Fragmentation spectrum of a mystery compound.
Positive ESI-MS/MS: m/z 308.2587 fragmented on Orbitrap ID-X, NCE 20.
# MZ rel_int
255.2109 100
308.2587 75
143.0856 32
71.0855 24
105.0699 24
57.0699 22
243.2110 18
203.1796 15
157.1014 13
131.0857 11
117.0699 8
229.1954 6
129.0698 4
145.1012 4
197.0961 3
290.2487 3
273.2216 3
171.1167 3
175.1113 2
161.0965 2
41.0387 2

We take [M+H]+, so the intact neutral weighs 308.2587 - 1.0073 = 307.2514 Da.
Even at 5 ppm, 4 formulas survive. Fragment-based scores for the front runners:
C19H33NO2 +1.0 ppm, 30%
C12H33N7S -1.3 ppm, 16%
C16H34FNO3 -2.8 ppm, 17%
Assigned: C19H33NO2; ppm error +1.0; rings + double bonds 4.
Fragments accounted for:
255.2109 C19H27+, loss of H7NO2
143.0856 C11H11+, loss of C8H23NO2
105.0699 C8H9+, loss of C11H25NO2
71.0855 C5H11+, loss of C14H23NO2
57.0699 C4H9+, loss of C15H25NO2; butyl cation
Identification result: Fingolimod (C19H33NO2) with SMILES CCCCCCCCc1ccc(CCC(N)(CO)CO)cc1.
